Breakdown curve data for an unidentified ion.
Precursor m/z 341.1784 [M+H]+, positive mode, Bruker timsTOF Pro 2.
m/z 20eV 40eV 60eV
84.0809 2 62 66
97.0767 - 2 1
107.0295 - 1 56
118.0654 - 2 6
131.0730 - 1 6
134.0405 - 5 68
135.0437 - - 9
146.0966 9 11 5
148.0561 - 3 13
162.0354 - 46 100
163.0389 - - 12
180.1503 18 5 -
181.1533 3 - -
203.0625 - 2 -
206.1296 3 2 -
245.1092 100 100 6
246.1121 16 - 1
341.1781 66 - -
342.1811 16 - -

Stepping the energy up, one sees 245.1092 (C14H14FN2O+) lose its lead to 162.0354 (C9H5FNO+).
Note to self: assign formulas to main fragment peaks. 245.1092 C14H14FN2O+, 162.0354 C9H5FNO+, 146.0966 C10H12N+, 134.0405 C8H5FN+, 84.0809 C5H10N+. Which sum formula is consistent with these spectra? C19H21FN4O. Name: 2-{2-[(3,5-dimethyl-1H-pyrazol-1-yl)methyl]pyrrolidine-1-carbonyl}-5-fluoro-1H-indole. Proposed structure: [nH]1c(C(=O)N2CCCC2Cn2nc(C)cc2C)cc2cc(F)ccc12.
